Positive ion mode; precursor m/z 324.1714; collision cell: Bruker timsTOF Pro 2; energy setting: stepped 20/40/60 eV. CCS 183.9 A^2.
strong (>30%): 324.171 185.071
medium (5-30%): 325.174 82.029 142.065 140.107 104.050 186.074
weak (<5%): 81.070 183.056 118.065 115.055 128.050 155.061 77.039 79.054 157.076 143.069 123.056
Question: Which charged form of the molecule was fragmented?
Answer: [M+H]+
Question: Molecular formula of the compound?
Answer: C19H21N3O2
Question: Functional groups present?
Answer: amide; benzene ring; morpholine; pyrimidine
Question: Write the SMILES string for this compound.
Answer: O=C(c1cnc(-c2ccccc2)nc1)N1CCOC2(CCCC2)C1
